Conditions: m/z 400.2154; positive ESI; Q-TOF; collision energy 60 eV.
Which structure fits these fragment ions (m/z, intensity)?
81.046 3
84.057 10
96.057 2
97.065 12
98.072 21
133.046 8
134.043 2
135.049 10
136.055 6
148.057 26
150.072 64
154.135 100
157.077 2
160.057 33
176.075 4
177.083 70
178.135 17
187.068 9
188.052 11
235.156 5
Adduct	[M+H]+
Neutral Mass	399.2071
Precursor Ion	C21H27FN5O2+
Fragments	177.083 C10H10FN2+, 154.135 C8H16N3+, 150.072 C9H9FN+
Formula	C21H26FN5O2
Rdbe	11
Groups	amide; benzene ring; indole; pyrazole; aryl fluoride
Smiles	c1(F)ccc2c(CC(NC(C)=O)C(=O)Nc3cc(CC(C)(C)C)[nH]n3)c[nH]c2c1
